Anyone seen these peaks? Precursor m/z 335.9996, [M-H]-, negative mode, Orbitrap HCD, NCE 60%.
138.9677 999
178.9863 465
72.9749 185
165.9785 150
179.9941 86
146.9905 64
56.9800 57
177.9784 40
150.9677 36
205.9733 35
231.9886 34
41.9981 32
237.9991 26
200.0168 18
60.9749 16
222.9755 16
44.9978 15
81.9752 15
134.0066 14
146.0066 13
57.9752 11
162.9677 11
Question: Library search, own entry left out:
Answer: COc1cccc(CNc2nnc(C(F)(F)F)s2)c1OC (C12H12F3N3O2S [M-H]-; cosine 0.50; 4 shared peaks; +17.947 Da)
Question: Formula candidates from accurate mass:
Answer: C9H18Cl2NO4PS (-0.7 ppm), C11H7ClF3N3O4 (-2.5 ppm), C11H10Cl2F5NO (+2.7 ppm), C14H11NO5S2 (-2.9 ppm); 49 CHNOPSFCl formulas within 5 ppm
Question: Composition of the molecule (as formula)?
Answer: C14H11NO5S2
Question: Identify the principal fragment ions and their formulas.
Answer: 231.9886 C11H6NOS2-; 205.9733 C9H4NOS2-; 177.9784 C8H4NS2-; 41.9981 CNO-
Question: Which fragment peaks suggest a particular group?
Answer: 41.9981 = cyanate
Question: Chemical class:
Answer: Organoheterocyclic compounds / Bi- and oligothiophenes
Question: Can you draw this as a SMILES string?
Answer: COC(=O)c1sc(-c2cccs2)cc1NC(=O)C=CC(=O)O
